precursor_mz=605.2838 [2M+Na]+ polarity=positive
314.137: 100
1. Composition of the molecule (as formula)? C16H21NO4
2. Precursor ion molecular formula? C32H42N2NaO8+
3. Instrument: Bruker timsTOF Pro 2
4. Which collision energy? 20/40/60 eV combined
5. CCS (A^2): 229.0
